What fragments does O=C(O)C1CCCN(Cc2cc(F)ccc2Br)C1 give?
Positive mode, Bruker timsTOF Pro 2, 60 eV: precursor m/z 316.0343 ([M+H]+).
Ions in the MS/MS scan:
mz,intensity
107.0299,40
108.0372,77
186.9559,100
